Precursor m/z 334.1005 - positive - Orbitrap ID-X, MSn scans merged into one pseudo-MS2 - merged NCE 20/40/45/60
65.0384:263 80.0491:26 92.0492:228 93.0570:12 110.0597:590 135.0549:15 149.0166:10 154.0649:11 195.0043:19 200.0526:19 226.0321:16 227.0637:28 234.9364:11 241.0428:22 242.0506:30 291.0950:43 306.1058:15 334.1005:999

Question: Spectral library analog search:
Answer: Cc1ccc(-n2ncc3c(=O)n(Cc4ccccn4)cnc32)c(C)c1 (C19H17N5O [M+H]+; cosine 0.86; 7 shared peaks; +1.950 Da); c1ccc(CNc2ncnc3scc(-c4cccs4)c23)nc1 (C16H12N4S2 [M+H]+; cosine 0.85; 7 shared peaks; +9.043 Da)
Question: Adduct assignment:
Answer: [M+H]+
Question: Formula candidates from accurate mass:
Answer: C11H16F5N3OS (-0.6 ppm), C10H19Cl2F2N5O (-0.7 ppm), C11H19N5O3S2 (+0.9 ppm), C19H15N3OS (-1.1 ppm), C14H15F4N3S (+2.8 ppm); 37 CHNOPSFCl formulas within 5 ppm
Question: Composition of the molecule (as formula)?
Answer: C19H15N3OS
Question: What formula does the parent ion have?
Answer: C19H16N3OS+
Question: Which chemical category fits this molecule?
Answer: Organoheterocyclic compounds / Thienopyrimidines
Question: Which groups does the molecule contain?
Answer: benzene ring, pyridine, thiophene, pyrimidine
Question: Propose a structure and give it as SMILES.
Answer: Cc1ccc(-c2csc3c(=O)n(Cc4ccccn4)cnc23)cc1
Question: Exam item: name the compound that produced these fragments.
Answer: 7-(4-METHYLPHENYL)-3-[(PYRIDIN-2-YL)METHYL]-3H,4H-THIENO[3,2-D]PYRIMIDIN-4-ONE
